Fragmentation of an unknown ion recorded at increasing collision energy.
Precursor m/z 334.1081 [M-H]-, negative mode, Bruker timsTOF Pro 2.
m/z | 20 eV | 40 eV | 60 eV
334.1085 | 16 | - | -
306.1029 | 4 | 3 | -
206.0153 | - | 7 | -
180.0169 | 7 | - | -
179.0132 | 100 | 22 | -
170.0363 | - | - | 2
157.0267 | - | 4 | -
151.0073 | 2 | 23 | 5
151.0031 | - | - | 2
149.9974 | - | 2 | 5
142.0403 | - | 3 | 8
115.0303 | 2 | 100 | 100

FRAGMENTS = 179.0132 C7H4ClN4-
FORMULA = C15H18ClN5O2
SMILES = CC1(C)OCCC1CNC(=O)c1ccc(-n2cnnn2)cc1Cl
